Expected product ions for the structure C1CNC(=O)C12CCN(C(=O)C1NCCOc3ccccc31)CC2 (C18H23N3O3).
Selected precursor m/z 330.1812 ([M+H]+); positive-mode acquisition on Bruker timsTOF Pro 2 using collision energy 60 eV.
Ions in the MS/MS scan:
77.0393 5 C6H5+
91.0546 10 C7H7+
93.0704 4 C7H9+
96.0811 4 C6H10N+
103.0546 10 C8H7+
107.0495 3 C7H7O+
120.0452 8 C7H6NO+
120.0812 5 C8H10N+
121.0652 9 C8H9O+
131.0495 16 C9H7O+
133.0528 4 C8H7NO+
146.0606 4 C9H8NO+
148.0760 100 C9H10NO+
153.1026 25 C8H13N2O+
155.1184 26 C8H15N2O+
CCS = 173.3
